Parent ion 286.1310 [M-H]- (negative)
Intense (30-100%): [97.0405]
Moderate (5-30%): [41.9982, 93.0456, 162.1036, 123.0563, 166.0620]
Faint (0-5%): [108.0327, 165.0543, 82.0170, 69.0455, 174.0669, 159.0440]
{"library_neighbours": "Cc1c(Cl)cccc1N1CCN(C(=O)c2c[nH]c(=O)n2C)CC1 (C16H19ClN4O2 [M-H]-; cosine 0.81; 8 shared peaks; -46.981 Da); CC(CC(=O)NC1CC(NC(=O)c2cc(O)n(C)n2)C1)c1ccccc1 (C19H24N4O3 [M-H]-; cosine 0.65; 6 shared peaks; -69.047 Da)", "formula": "C14H17N5O2", "diagnostic_ions": "41.9982 = cyanate", "smiles": "c1(=O)[nH]cc(C(=O)N2CCN(c3ccncc3)CC2)n1C", "instrument": "Orbitrap ID-X", "collision_energy": "NCE 45%"}
